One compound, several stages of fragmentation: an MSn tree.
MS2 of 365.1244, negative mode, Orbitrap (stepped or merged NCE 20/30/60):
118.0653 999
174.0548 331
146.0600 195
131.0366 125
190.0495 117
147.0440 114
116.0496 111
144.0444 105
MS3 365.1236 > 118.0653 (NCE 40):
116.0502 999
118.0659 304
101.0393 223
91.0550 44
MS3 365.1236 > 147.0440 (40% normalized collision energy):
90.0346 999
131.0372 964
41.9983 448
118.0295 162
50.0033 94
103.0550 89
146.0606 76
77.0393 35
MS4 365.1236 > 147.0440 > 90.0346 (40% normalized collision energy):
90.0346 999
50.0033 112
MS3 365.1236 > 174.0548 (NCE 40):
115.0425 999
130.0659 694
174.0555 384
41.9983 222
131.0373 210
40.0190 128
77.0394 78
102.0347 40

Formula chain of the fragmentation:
C19H17N4O4- -(C11H9N3O4)-> C8H8N-
C19H17N4O4- -(C12H12NO3)-> C7H5N3O-
C19H17N4O4- -(C11H11O3)-> C8H6N4O-
{"adduct": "[M-H]-", "formula": "C19H18N4O4", "smiles": "c1cccc2c(=O)n(C(C)C(=O)NC(Cc3ccccc3)C(=O)O)nnc12"}
